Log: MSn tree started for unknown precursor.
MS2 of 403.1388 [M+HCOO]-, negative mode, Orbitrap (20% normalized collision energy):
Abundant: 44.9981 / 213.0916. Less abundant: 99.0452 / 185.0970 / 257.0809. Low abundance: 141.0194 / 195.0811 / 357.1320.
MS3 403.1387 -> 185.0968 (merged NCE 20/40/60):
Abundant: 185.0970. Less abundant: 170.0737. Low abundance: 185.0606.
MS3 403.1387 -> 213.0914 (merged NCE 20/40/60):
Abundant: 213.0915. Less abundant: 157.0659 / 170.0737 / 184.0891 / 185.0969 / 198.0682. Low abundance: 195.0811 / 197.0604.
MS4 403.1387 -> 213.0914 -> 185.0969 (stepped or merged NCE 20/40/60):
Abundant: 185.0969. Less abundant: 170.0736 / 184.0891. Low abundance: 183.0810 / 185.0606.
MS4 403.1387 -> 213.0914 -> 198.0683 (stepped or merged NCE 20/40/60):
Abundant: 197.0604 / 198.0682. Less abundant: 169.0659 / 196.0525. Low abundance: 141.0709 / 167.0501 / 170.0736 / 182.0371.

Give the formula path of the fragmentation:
C21H23O8- -(C8H10O7)-> C13H13O-
C21H23O8- -(C7H10O6)-> C14H13O2- -(CO)-> C13H13O-
C21H23O8- -(C7H10O6)-> C14H13O2- -(CH3)-> C13H10O2-
Question: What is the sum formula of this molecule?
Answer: C20H22O6
Question: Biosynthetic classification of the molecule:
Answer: Terpenoids / Sesquiterpenoids / Guaiane sesquiterpenoids
Question: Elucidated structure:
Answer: C=C1C(=O)OC2C3C(C)=CC(=O)C3=C(C)C(OC(=O)C(C)=CC)C(O)C12
Question: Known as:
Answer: Deoxypumilin
